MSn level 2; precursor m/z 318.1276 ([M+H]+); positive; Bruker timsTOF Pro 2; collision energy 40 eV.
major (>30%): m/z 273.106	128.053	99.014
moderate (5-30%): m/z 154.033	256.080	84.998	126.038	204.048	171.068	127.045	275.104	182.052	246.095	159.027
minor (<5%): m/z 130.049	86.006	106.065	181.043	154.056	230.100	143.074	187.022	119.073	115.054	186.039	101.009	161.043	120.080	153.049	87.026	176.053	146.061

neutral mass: 317.1198
precursor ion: C16H20N3O2S+
fragments: 273.106 C15H17N2OS+; 128.053 C6H10NS+; 99.014 C4H5NS+
neutral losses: CH3NO (formamide (or NH3 + CO)) to 273.106
formula: C16H19N3O2S
rdbe: 9
groups: amide, benzene ring, thiazole
smiles: CCCc1ncc(C(=O)NC(Cc2ccccc2)C(N)=O)s1
